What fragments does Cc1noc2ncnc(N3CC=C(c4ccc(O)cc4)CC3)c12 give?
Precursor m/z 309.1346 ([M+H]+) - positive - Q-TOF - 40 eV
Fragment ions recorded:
163.0620 (999), 107.0246 (541), 109.0404 (328), 136.0513 (183), 157.0653 (79), 82.0299 (67), 134.0356 (66), 172.0765 (65), 135.0436 (62), 93.0455 (53), 81.0458 (51), 144.0575 (48), 145.0533 (40), 141.0706 (40), 223.0866 (36), 196.0765 (35), 185.0582 (33), 159.0811 (32), 131.0864 (27), 278.0929 (26)
CCS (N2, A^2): 177.3
